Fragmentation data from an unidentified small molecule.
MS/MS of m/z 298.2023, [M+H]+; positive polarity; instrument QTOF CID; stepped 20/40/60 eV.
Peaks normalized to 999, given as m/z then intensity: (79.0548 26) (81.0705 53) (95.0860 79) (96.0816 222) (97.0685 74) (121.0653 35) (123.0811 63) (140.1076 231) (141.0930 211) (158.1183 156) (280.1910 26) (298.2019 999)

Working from [M+H]+: M = 298.2023 - 1.0073 = 297.1950 Da.
Mass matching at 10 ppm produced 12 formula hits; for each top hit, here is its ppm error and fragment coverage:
C16H27NO4 +3.4 ppm, 76%
C14H24FN5O -4.9 ppm, 74%
C16H28ClN3 -7.2 ppm, 35%
Tie-break: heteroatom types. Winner C16H27NO4 (+3.4 ppm, RDBE 4); runner-up C14H24FN5O needs more element kinds.
Taking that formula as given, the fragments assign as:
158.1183 C8H16NO2+, loss of C8H12O2
141.0930 C8H13O2+, loss of C8H15NO2
140.1076 C8H14NO+, loss of C8H14O3
96.0816 C6H10N+, loss of C10H18O4
95.0860 C7H11+, loss of C9H17NO4
Substructures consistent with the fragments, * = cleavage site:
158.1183 *N1CCCC(CCC(=O)O)C1
141.0930 *C(=O)CCC1CCCCO1
96.0816 *CC1CCCN(*)C1
Confirmed: O=C(O)CCC1CCCN(C(=O)CCC2CCCCO2)C1 (C16H27NO4).
